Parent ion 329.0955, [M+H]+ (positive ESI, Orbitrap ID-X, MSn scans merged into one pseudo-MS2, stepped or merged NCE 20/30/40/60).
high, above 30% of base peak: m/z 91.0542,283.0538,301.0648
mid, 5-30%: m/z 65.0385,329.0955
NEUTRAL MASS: 328.0882
FORMULA: C17H16N2O3S
NEUTRAL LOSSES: C2H4 (ethylene) to 301.0648, C2H6O (ethanol) to 283.0538
SMILES: CCOC(=O)c1sc(C)c2c(=O)n(Cc3ccccc3)cnc12
NAME: ethyl 3-benzyl-5-methyl-4-oxo-3,4-dihydrothieno[3,4-d]pyrimidine-7-carboxylate
